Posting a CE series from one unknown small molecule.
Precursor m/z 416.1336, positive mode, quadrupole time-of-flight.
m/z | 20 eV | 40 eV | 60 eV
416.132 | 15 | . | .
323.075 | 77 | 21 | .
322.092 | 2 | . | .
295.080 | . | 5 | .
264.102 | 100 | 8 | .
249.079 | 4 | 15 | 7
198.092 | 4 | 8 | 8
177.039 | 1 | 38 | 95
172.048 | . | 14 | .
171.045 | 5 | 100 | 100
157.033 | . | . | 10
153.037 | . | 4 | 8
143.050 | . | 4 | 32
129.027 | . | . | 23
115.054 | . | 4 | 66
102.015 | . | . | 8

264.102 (C17H14NO2+) dominates at low energy and 171.045 (C11H7O2+) at high energy.
Which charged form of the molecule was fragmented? [M+H]+
Dominant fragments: 323.075 C14H10F3N4O2+, 264.102 C17H14NO2+, 171.045 C11H7O2+, 143.050 C10H7O+, 115.054 C9H7+
Composition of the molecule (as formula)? C20H16F3N5O2
Can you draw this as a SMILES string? CC1=C(C(=O)Nc2ccccc2)C(c2cccc(O)c2)n2nc(C(F)(F)F)nc2N1
